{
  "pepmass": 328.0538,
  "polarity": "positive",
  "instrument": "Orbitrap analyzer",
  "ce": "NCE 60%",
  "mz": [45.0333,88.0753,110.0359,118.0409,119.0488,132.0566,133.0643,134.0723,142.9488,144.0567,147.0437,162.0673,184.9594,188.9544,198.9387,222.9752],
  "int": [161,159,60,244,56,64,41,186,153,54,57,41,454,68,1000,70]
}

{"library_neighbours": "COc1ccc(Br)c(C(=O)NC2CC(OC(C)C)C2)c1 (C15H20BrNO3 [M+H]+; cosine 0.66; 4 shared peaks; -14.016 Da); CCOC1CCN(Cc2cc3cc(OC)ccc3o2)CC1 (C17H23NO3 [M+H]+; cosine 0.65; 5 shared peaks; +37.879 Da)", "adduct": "[M+H]+", "neutral_mass": "327.0470", "formula": "C14H18BrNO3", "fragments": "198.9387 C7H4BrO2+; 184.9594 C7H6BrO+; 134.0723 C9H10O+", "smiles": "CCCOc1ccc(Br)cc1C(=O)N1CCOCC1"}
